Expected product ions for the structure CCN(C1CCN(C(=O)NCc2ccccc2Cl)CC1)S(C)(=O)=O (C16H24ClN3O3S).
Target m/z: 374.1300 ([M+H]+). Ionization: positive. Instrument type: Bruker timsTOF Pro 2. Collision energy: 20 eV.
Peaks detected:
84.0809	100
110.0602	2
125.0153	3
205.0648	5
207.1167	41
233.0958	59
251.0952	82
374.1305	72
